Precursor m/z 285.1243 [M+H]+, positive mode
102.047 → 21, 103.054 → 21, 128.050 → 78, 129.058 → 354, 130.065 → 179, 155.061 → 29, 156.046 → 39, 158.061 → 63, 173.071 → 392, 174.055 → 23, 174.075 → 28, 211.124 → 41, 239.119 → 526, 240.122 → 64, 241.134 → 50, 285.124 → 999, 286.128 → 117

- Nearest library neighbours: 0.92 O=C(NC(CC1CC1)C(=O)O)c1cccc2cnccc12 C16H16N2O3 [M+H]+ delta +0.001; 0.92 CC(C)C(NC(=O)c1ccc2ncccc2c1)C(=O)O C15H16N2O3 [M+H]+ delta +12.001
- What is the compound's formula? C16H16N2O3
- Best-matching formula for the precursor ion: C16H17N2O3+
- Groups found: carboxylic acid, amide, benzene ring, pyridine
- Proposed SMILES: O=C(NC1(C(=O)O)CCCC1)c1ccc2ncccc2c1
- Which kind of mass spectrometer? Bruker timsTOF Pro 2
- Energy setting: stepped 20/40/60 eV
- CCS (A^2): 172.8
